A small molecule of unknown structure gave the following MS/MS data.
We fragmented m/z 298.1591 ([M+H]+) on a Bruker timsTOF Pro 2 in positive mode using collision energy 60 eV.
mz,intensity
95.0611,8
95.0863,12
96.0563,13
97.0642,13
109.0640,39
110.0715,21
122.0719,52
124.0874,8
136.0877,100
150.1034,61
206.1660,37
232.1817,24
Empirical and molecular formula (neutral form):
C14H23N3O2S
2D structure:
O=S1(=O)CCc2nnc(CCC3CCCCC3)n2CC1
Exam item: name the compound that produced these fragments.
3-(2-cyclohexylethyl)-5H,6H,8H,9H-7lambda6-[1,2,4]triazolo[4,3-d][1,4]thiazepine-7,7-dione
